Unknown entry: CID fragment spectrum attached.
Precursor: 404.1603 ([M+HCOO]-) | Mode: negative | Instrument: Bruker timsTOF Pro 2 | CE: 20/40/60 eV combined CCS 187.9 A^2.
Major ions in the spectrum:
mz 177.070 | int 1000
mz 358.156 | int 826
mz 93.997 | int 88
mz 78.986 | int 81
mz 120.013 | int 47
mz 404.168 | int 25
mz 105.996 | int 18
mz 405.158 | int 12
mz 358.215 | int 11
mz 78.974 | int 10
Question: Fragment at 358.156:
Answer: C14H24N5O4S-
Question: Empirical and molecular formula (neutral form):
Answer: C14H25N5O4S
Question: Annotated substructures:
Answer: methoxy, sulfonamide, urea, pyrazole
Question: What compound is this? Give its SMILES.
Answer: COCCn1cc(CNC(=O)N2CCCN(S(C)(=O)=O)CC2)cn1
